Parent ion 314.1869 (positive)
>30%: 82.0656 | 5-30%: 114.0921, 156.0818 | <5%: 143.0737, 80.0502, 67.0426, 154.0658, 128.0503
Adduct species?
[M+H]+
Candidate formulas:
C10H25ClFN7O (+1.0 ppm), C18H23N3O2 (+1.9 ppm), C8H24FN9OS (-3.9 ppm), C13H24ClN7 (+4.6 ppm), C16H22F3N3 (+9.7 ppm); 26 CHNOPSFCl formulas within 10 ppm
Top-ranked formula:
C18H23N3O2
Give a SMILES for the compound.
COC1CC(C(=O)NCCc2cnc3ccccc3c2)N(C)C1
Which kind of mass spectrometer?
Bruker timsTOF Pro 2
Collision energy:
60 eV
CCS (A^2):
170.4
